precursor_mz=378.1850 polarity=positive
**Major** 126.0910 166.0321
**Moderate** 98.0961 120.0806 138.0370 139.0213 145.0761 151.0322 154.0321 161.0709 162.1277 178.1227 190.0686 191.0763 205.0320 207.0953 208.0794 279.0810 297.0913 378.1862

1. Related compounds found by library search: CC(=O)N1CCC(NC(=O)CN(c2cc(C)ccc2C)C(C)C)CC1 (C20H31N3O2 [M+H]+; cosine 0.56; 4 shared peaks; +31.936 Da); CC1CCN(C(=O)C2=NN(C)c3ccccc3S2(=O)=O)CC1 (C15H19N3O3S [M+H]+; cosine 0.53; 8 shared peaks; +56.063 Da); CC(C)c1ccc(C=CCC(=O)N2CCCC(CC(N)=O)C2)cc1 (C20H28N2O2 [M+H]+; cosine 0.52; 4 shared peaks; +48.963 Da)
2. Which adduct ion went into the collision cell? [M+H]+
3. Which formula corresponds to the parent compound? C19H27N3O3S
4. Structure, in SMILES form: CCCCN1N=C(C(=O)N2CCCCCC2)S(=O)(=O)c2ccc(C)cc21
5. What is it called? 1-AZEPANYL(1-BUTYL-7-METHYL-4,4-DIOXIDO-1H-4,1,2-BENZOTHIADIAZIN-3-YL)METHANONE
6. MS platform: Orbitrap ID-X
7. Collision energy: 30% (normalized)
